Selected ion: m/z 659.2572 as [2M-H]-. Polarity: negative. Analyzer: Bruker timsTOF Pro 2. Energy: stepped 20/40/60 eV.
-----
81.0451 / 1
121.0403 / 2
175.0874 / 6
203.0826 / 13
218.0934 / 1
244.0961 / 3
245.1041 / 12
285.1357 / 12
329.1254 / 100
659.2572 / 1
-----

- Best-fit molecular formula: C16H18N4O4
- Write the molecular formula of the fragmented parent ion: C32H35N8O8-
- What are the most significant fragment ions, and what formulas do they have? 329.1254 C16H17N4O4-, 285.1357 C15H17N4O2-, 245.1041 C12H13N4O2-, 203.0826 C11H11N2O2-, 175.0874 C10H11N2O-
- What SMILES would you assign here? CC(C)C(NC(=O)c1cncc(C(=O)O)c1)c1nc(C2CC2)no1
